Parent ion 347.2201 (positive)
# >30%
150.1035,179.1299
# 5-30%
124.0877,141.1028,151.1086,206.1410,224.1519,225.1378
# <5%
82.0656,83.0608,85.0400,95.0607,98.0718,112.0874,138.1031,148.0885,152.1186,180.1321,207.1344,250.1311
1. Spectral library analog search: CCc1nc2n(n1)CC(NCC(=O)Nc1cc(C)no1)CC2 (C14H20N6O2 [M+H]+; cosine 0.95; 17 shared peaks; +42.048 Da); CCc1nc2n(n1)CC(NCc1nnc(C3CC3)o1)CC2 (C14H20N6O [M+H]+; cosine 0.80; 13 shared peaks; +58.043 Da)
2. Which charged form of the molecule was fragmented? [M+H]+
3. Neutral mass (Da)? 346.2117
4. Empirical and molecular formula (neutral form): C17H26N6O2
5. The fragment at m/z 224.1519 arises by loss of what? C7H9NO
6. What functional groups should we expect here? amide, secondary amine
7. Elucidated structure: C(C)(C)(C)c1cc(NC(=O)CNC2CCc3nc(CC)nn3C2)on1
8. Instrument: Bruker timsTOF Pro 2
9. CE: 40 eV
10. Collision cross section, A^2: 184.0
